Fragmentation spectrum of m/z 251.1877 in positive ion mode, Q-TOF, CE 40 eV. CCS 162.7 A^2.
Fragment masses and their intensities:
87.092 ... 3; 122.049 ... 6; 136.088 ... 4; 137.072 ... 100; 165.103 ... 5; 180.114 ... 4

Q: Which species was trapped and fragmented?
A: [M+H]+
Q: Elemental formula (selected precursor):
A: C13H23N4O+
Q: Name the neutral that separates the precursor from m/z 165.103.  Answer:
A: C4H10N2
Q: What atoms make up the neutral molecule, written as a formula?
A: C13H22N4O
Q: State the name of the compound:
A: 1-[1-ethyl-3-(propan-2-yl)-1H-pyrazole-5-carbonyl]piperazine
Q: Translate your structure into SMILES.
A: CCn1nc(C(C)C)cc1C(=O)N1CCNCC1
